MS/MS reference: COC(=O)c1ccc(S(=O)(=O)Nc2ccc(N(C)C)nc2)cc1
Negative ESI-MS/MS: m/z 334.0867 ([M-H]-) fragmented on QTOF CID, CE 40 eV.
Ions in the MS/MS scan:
# HIGH (over 30%)
135.045 [C8H7O2-], 151.040, 199.007 [C8H7O4S-], 211.112, 254.094, 255.102
# MID (5 to 30%)
195.081, 196.088, 270.125, 318.055 [C14H12N3O4S-], 319.062 [C14H13N3O4S-]
# LOW (up to 5%)
92.026, 121.064, 136.088 [C7H10N3-], 240.078, 334.089 [C15H16N3O4S-]
CCS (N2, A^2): 182.3
